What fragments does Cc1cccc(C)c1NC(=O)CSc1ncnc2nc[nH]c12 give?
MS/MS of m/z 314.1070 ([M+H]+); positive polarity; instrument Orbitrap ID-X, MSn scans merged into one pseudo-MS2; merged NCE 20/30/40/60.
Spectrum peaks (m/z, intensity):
**big peaks [> 30 %]** 119.0351 [C5H3N4+]	165.0229 [C6H5N4S+]	193.0179 [C7H5N4OS+]
**mid-size peaks [5–30 %]** 92.0242	125.0041	134.0585	138.0120	167.0386 [C6H7N4S+]
